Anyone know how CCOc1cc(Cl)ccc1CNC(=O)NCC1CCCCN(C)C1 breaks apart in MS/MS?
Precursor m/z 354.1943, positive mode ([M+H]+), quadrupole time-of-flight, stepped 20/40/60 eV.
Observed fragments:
124.1126 <0.05>[C8H14N+] 125.0156 <0.07>[C7H6Cl+] 126.1283 <0.17>[C8H16N+] 141.0107 <0.07>[C7H6ClO+] 143.1547 <0.05>[C8H19N2+]
169.0421 <0.11>[C9H10ClO+] 169.1341 <1.00>[C9H17N2O+] 354.1945 <0.31>[C18H29ClN3O2+]
CCS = 184.4
